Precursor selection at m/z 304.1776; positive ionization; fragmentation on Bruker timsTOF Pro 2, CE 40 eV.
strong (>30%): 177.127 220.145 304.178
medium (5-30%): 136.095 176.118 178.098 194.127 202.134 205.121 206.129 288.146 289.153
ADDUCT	[M+H]+
FORMULA	C15H21N5O2
SMILES	Cc1noc(C2CC(O)CN2c2ccnc(C(C)(C)C)n2)n1
